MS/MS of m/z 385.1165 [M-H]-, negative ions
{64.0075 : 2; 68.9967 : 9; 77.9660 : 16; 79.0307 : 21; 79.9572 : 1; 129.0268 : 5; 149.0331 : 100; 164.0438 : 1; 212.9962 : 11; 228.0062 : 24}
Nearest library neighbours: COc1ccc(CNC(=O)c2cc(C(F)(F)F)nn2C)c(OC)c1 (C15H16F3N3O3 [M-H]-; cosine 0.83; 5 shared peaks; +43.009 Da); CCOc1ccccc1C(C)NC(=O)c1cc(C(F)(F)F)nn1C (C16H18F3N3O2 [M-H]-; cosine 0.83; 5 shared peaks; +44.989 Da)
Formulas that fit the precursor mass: C11H24ClFN8S2 (0.0 ppm), C13H21F3N4O4S (+0.6 ppm), C20H23N2O2PS (+5.2 ppm); 141 CHNOPSFCl formulas within 10 ppm
Chemical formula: C13H21F3N4O4S
Can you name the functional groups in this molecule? alcohol, tertiary amine, sulfonamide, morpholine, pyrazole, trifluoromethyl
2D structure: CC1COCC(CO)(CNS(=O)(=O)c2cc(C(F)(F)F)nn2C)N1C
Which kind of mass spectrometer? Bruker timsTOF Pro 2
CE: 60 eV
Collision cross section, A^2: 181.0
